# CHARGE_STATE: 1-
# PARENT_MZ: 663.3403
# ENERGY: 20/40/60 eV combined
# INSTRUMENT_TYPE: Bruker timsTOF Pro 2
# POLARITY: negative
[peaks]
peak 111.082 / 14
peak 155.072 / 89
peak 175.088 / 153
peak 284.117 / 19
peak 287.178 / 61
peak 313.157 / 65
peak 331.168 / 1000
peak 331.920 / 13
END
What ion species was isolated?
[2M-H]-
Neutral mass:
332.1736
Composition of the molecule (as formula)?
C18H24N2O4
For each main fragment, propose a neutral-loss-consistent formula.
331.168 C18H23N2O4-, 313.157 C18H21N2O3-, 287.178 C17H23N2O2-, 175.088 C10H11N2O-, 155.072 C8H11O3-
Top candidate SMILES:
CCC(CC)(CC(=O)Nc1cccc(N2CCCC2=O)c1)C(=O)O
